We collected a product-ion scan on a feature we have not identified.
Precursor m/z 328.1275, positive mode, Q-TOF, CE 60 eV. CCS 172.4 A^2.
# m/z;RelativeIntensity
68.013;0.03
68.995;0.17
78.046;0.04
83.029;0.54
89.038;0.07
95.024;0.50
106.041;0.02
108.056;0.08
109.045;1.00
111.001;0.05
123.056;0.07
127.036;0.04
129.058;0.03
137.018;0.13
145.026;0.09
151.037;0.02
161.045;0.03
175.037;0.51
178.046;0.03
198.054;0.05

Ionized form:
[M+H]+
From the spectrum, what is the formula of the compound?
C15H16F3N3O2
Structure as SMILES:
CCn1cc(C(=O)N(C)Cc2cccc(OC(F)(F)F)c2)cn1
Q: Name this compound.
1-ethyl-N-methyl-N-{[3-(trifluoromethoxy)phenyl]methyl}-1H-pyrazole-4-carboxamide
